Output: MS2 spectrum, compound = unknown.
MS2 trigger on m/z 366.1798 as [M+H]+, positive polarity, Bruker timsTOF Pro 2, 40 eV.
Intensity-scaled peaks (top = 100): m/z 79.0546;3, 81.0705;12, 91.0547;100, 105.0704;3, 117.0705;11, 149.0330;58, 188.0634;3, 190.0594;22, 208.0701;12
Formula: C19H22F3N3O
Groups: amide; benzene ring; pyrazole; trifluoromethyl
Smiles: CN(C(=O)Cn1ccc(C(F)(F)F)n1)C1CCC(c2ccccc2)CC1
